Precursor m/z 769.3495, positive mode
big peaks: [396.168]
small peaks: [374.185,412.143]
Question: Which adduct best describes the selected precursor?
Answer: [2M+Na]+
Question: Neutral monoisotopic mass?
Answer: 373.1790
Question: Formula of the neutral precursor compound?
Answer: C23H23N3O2
Question: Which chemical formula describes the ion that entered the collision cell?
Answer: C46H46N6NaO4+
Question: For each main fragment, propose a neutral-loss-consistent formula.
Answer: 396.168 C23H23N3NaO2+
Question: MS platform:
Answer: Bruker timsTOF Pro 2
Question: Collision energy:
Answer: 40 eV
Question: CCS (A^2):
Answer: 269.4
